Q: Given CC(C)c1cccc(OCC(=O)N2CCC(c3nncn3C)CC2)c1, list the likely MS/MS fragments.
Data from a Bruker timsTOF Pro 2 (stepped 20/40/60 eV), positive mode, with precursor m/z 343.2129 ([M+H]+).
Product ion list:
HIGH [30-100%]: 343.215. MID [5-30%]: 91.055, 96.082, 110.072, 207.125, 325.203. LOW [0-5%]: 82.066, 167.130.
Collision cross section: 179.9
